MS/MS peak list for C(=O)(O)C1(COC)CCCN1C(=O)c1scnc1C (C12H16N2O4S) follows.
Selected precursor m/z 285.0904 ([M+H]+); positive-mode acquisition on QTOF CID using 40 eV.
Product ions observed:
Ion m/z	abundance (%)	ion
70.9957	5
82.0659	22	C5H8N+
84.0814	12	C5H10N+
85.0656	5	C5H9O+
98.0064	14	C4H4NS+
100.0223	34	C4H6NS+
114.0922	53	C6H12NO+
126.0015	100	C5H4NOS+
CCS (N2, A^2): 160.6
